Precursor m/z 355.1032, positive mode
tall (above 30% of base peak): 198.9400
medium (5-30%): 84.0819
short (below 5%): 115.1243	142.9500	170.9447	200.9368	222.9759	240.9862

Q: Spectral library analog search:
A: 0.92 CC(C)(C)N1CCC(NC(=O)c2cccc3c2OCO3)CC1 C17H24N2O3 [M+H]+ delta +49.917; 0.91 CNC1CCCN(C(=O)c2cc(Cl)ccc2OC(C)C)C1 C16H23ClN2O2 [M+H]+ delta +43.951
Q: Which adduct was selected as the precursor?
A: [M+H]+
Q: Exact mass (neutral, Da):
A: 354.0943
Q: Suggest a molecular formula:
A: C16H23BrN2O2
Q: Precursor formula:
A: C16H24BrN2O2+
Q: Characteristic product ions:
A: 84.0819 = tetrahydropyridinium (piperidine type)
Q: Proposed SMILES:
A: CNC1CCN(C(=O)c2ccc(Br)cc2OC(C)C)CC1
Q: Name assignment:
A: 1-[4-bromo-2-(propan-2-yloxy)benzoyl]-N-methylpiperidin-4-amine
Q: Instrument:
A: Bruker timsTOF Pro 2
Q: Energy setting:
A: 40 eV
Q: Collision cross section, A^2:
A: 175.0
